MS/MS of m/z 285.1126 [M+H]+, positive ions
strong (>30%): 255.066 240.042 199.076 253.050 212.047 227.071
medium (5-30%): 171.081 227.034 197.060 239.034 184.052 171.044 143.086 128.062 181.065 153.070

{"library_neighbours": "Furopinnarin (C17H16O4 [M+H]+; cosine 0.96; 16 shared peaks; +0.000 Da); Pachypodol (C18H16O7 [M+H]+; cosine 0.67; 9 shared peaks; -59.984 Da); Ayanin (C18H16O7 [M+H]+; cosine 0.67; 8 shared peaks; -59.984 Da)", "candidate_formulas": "C10H22ClN2O3P (-1.2 ppm), C17H16O4 (+1.6 ppm), C15H18F2OS (+2.4 ppm), C7H17FN6O3S (-4.8 ppm); 16 CHNOPSFCl formulas within 5 ppm", "formula": "C17H16O4", "fragments": "255.066 C15H11O4+, 240.042 C14H8O4+, 227.071 C14H11O3+, 212.047 C13H8O3+, 199.076 C13H11O2+", "class": "Phenylpropanoids and polyketides > Coumarins and derivatives > Furanocoumarins", "groups": "methoxy; benzene ring; furan", "name": "Benahorin", "smiles": "C=CC(C)(C)c1c2ccoc2c(OC)c2oc(=O)ccc12", "instrument": "Orbitrap ID-X", "collision_energy": "NCE 60%"}
